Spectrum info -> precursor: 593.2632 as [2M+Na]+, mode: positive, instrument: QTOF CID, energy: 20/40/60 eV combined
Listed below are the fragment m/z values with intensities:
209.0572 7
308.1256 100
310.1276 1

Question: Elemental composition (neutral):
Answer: C17H19NO3
Question: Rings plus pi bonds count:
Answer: 9
Question: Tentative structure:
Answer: c12ccccc1c(CC(=O)NC(C(=O)O)C(C)C)ccc2
Question: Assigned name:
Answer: (2S)-3-methyl-2-[2-(naphthalen-1-yl)acetamido]butanoic acid
